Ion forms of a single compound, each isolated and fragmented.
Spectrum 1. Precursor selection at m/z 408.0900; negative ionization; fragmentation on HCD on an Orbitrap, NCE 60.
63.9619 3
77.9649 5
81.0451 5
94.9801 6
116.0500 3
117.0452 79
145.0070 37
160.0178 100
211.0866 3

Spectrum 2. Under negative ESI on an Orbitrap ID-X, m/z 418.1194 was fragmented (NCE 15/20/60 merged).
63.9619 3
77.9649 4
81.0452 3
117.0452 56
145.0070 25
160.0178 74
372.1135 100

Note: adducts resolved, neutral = 373.1206 from 408.0900 as [M+Cl]-; 373.1212 from 418.1194 as [M+HCOO]-.
1. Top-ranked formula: C17H19N5O3S
2. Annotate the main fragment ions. from the [M+HCOO]- precursor, 372.1135 C17H18N5O3S-; 145.0070 C4H5N2O2S-; 117.0452 C7H5N2-; 81.0452 C4H5N2-; 77.9649 NO2S-
3. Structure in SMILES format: Cn1cnc(S(=O)(=O)N2CCC(C(=O)Nc3cccc(C#N)c3)CC2)c1
